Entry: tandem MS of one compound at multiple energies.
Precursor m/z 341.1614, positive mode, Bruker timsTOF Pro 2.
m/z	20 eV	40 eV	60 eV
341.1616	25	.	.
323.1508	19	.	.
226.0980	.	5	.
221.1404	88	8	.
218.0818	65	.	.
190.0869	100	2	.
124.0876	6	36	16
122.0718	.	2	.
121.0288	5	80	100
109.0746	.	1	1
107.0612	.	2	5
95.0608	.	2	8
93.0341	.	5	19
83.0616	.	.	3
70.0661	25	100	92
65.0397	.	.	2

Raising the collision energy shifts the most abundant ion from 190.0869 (C11H12NO2+) to 121.0288 (C7H5O2+).
Adduct	[M+H]+
Fragments	323.1508 C18H19N4O2+, 221.1404 C11H17N4O+, 218.0818 C12H12NO3+, 190.0869 C11H12NO2+, 124.0876 C6H10N3+, 121.0288 C7H5O2+, 93.0341 C6H5O+, 70.0661 C4H8N+
Formula	C18H20N4O3
Smiles	Cc1nccc(CNC(=O)C2CCCN2C(=O)c2ccccc2O)n1
